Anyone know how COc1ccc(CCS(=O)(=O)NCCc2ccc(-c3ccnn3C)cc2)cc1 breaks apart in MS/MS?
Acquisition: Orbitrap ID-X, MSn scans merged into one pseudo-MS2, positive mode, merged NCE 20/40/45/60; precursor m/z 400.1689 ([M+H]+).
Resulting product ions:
77.0384 120 C6H5+
79.0541 195 C6H7+
91.0541 165 C7H7+
95.0490 144 C6H7O+
103.0541 177 C8H7+
105.0697 247 C8H9+
120.0568 58 C8H8O+
128.0619 177
130.0650 47
135.0802 999 C9H11O+
144.0806 53
157.0758 384 C10H9N2+
172.0993 889 C11H12N2+
185.1072 110 C12H13N2+
202.1337 119 C12H16N3+
400.1686 591 C21H26N3O3S+
